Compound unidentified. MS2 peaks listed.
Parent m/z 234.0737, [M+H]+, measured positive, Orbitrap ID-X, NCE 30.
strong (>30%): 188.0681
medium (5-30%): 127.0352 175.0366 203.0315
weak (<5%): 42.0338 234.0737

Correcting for [M+H]+, the parent compound comes out at 234.0737 - 1.0073 = 233.0664 Da.
Filtering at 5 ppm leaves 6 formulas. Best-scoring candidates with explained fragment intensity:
C10H10F3NO2 +0.3 ppm, 100%
C8H7N7O2 +1.3 ppm, 94%
C8H15N3OS2 +3.3 ppm, 28%
Peak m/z 127.0352 is consistent with C7H5F2+, a subformula of C10H10F3NO2 but not of C8H7N7O2.
Fragments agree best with C10H10F3NO2, which has 5 rings plus double bonds and a +0.3 ppm error.
Identify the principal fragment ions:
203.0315 C9H6F3O2+, loss of methylamine (CH5N)
188.0681 C9H9F3N+, loss of formic acid (or H2O + CO) (CH2O2)
175.0366 C8H6F3O+, loss of C2H5NO
127.0352 C7H5F2+, loss of C3H6FNO2
Which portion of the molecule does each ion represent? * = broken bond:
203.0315 *C(C(=O)O)c1ccc(C(F)(F)F)cc1
188.0681 *C(NC)c1ccc(C(F)(F)F)cc1
Correct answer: CNC(C(=O)O)c1ccc(C(F)(F)F)cc1 with formula C10H10F3NO2
